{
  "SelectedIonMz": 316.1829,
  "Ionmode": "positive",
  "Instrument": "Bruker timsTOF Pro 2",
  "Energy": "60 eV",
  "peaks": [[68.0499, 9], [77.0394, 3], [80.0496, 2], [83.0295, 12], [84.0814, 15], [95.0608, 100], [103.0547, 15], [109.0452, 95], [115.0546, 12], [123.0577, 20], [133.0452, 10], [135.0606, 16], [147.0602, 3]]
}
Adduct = [M+H]+
Formula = C18H22FN3O
Smiles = Cn1cc(CC(=O)N2CCCC2(C)Cc2cccc(F)c2)cn1
